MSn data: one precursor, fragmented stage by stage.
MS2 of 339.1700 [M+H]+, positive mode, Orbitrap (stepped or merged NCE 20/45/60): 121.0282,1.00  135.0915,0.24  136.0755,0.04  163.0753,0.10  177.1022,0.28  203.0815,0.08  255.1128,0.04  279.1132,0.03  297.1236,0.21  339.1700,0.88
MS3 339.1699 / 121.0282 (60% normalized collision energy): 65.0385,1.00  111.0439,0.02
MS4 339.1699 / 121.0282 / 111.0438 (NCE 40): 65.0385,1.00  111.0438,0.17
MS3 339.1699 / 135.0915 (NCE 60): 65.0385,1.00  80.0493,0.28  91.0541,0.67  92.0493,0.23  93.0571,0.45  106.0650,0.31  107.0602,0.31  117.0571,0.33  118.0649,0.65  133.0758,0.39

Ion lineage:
C20H23N2O3+, minus C13H18N2O gives C7H5O2+
C20H23N2O3+, minus C12H12O3 gives C8H11N2+
{"formula": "C20H22N2O3", "smiles": "CC(=O)N1CCc2ccc(NC(=O)c3ccc(OC(C)C)cc3)cc21", "name": "N-(1-acetyl-2,3-dihydro-1H-indol-6-yl)-4-(propan-2-yloxy)benzamide"}
